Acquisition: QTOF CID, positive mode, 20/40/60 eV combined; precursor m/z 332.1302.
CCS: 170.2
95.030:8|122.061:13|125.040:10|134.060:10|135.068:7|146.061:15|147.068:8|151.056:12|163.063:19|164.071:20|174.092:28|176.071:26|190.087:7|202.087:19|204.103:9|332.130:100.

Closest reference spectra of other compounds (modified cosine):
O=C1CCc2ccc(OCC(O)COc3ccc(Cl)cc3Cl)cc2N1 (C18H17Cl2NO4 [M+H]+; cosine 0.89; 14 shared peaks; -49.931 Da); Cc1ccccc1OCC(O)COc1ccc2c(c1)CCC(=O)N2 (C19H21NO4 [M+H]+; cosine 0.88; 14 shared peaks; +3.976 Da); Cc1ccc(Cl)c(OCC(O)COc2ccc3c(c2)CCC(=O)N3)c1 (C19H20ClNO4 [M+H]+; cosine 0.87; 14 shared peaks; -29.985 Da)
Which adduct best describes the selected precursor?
[M+H]+
Neutral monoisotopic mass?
331.1220
MolecularFormula:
C18H18FNO4
Tentative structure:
O=C1CCc2ccc(OCC(O)COc3ccc(F)cc3)cc2N1
